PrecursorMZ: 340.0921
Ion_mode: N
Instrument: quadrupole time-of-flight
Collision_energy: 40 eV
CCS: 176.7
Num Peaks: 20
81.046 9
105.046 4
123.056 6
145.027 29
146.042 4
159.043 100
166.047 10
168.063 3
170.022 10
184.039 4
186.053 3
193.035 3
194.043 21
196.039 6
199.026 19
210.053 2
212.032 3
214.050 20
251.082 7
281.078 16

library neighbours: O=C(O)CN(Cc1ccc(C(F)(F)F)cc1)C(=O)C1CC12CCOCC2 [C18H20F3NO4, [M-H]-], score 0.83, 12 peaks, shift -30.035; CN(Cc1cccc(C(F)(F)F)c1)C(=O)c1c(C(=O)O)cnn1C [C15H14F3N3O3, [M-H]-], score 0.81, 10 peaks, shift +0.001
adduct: [M-H]-
candidate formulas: C15H14F3N3O3 (+1.9 ppm), C13H14ClF2N7 (+7.8 ppm), C14H20N3O3PS (+9.0 ppm); 81 CHNOPSFCl formulas within 10 ppm
formula: C15H14F3N3O3
rdbe: 9
smiles: Cn1nccc1C(=O)N(CC(=O)O)Cc1ccc(C(F)(F)F)cc1
